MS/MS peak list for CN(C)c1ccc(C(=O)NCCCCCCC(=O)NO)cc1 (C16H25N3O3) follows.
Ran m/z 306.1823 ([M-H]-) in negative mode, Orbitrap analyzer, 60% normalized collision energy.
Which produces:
(41.998 100%) (CNO-) | (57.993 8%) (CNO2-) | (71.013 28%) (C3H3O2-)
